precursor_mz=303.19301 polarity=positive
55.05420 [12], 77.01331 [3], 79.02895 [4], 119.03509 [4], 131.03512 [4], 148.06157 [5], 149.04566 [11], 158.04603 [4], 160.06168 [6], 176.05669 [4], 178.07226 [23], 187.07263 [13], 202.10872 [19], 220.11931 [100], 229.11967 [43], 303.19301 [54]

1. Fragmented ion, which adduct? [M+H]+
2. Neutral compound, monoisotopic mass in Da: 302.1855
3. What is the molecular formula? C15H22N6O
4. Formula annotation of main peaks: 229.11967 C11H13N6+; 220.11931 C10H14N5O+; 202.10872 C10H12N5+; 187.07263 C8H7N6+; 178.07226 C7H8N5O+; 160.06168 C7H6N5+; 148.06157 C6H6N5+; 55.05420 C4H7+
5. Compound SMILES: CC(C)CNC(=O)c1nc(N2CCCC2)c2cnn(C)c2n1
6. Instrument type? Orbitrap ID-X, MSn scans merged into one pseudo-MS2
7. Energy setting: merged NCE 20/40/45/60
